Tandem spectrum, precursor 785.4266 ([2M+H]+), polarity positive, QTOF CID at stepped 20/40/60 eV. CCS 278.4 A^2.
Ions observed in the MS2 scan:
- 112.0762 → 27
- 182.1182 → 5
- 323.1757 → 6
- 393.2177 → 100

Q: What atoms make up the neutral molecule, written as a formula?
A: C24H28N2O3
Q: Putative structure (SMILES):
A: c1(-c2ccc3c(c2)CCO3)cccc(NC(=O)C2CCN(C(=O)C(C)C)CC2)c1
Q: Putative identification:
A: N-[3-(2,3-dihydro-1-benzofuran-5-yl)phenyl]-1-(2-methylpropanoyl)piperidine-4-carboxamide
